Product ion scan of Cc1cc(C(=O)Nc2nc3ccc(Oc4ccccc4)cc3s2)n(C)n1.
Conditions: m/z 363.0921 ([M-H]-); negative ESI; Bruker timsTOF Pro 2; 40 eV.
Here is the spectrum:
```
95.0621 = 0.04
120.9992 = 0.04
135.9869 = 0.05
162.9975 = 0.29
190.9934 = 0.14
228.0239 = 0.05
240.0368 = 0.40
242.0388 = 0.02
267.0224 = 0.05
271.0289 = 0.05
286.0534 = 1.00
363.0937 = 0.70
```
Ion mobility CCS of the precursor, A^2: 196.3
